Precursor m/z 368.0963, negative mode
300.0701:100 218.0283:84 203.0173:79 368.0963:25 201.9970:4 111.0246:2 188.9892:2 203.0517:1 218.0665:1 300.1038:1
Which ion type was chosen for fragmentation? [M-H]-
Determine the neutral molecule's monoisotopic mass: 369.1046
From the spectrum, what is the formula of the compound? C17H20FNO5S
Assigned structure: CCOc1ccc(S(=O)(=O)NCC(O)(c2ccco2)C2CC2)cc1F
Instrument: Orbitrap ID-X
CE: 30% (normalized)
